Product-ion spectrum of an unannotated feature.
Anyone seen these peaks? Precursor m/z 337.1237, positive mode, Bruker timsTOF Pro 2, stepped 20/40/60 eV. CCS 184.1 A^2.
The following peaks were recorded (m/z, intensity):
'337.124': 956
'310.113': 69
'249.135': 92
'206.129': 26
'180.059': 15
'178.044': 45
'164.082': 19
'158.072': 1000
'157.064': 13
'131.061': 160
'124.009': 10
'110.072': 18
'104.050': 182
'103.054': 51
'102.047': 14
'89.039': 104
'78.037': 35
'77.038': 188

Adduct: [M+H]+
Neutral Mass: 336.1157
Fragments: 178.044 C8H8N3S+, 158.072 C9H8N3+, 104.050 C7H6N+, 89.039 C7H5+, 77.038 C6H5+
Formula: C17H16N6S
Rdbe: 13
Groups: aniline nitrogen; benzene ring; thiophene; pyrimidine
Smiles: CCc1nc(NCc2cccc(-n3cncn3)c2)c2ccsc2n1
